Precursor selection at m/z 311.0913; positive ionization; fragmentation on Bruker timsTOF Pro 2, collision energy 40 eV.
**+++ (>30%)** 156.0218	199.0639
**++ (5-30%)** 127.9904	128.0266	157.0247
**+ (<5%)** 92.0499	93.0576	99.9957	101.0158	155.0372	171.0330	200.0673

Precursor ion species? [M+H]+
Which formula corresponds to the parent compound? C13H15ClN4O3
Structure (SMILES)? CCn1cc(Cl)cc1C(=O)NCCn1cnc(C(=O)O)c1
